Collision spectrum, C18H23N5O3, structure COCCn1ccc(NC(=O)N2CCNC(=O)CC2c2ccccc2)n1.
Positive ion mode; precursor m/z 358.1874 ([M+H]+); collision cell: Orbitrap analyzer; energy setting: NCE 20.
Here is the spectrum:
# major (>30%)
142.0974 [C6H12N3O+] 168.0768 [C7H10N3O2+] 174.0914 [C11H12NO+] 191.1178 [C11H15N2O+] 254.1247 [C10H16N5O3+]
# moderate (5-30%)
131.0490 [C9H7O+] 217.0973 [C12H13N2O2+]
# minor (<5%)
87.0552 [C3H7N2O+] 175.0866 [C10H11N2O+] 358.1869 [C18H24N5O3+]
